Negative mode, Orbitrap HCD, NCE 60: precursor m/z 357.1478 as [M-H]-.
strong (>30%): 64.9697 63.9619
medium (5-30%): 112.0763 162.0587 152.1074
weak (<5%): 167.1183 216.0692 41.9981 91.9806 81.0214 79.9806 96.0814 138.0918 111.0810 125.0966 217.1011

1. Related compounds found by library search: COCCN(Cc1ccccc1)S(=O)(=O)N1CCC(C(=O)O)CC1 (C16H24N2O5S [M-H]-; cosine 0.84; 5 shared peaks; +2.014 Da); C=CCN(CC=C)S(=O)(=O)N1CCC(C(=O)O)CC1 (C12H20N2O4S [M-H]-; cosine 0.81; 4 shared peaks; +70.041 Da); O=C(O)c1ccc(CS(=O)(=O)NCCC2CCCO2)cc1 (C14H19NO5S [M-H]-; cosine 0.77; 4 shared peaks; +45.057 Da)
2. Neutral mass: 358.1562
3. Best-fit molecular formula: C16H26N2O5S
4. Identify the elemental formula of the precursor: C16H25N2O5S-
5. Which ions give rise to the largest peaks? 112.0763 C6H10NO-, 64.9697 HO2S-, 63.9619 O2S-
6. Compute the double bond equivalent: 5
7. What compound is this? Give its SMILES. CCC1C(C(=O)O)CCN1S(=O)(=O)C1CN(C(=O)C2CCCC2)C1
8. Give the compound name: 1-[(1-cyclopentanecarbonylazetidin-3-yl)sulfonyl]-2-ethylpyrrolidine-3-carboxylic acid
